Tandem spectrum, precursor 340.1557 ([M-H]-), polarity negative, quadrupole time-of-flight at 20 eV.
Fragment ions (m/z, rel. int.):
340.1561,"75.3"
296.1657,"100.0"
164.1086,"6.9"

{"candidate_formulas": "C20H23NO4 (+0.8 ppm), C13H20F5N5 (-2.7 ppm), C14H24N5O3P (+3.8 ppm), C13H20FN7O3 (+5.3 ppm), C17H27NO4S (-9.1 ppm); 41 CHNOPSFCl formulas within 10 ppm", "formula": "C20H23NO4", "precursor_ion": "C20H22NO4-", "fragments": "296.1657 C19H22NO2-, 164.1086 C10H14NO-", "neutral_losses": "CO2 (carbon dioxide) to 296.1657", "smiles": "CC(C(=O)N1CCC(Cc2occc2C(=O)O)CC1)c1ccccc1"}
